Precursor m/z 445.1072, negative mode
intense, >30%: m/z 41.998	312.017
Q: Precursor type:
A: [M-H]-
Q: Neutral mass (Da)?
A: 446.1146
Q: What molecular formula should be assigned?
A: C24H19ClN4O3
Q: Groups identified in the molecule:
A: amide, benzene ring, pyridine, aryl chloride
Q: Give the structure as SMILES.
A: O=C(Cn1cccc(-c2nc(-c3ccc(Cl)cc3)no2)c1=O)N1CCCc2ccccc21
Q: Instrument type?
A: Orbitrap ID-X, MSn scans merged into one pseudo-MS2
Q: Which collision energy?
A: NCE 20/30/40/60 merged
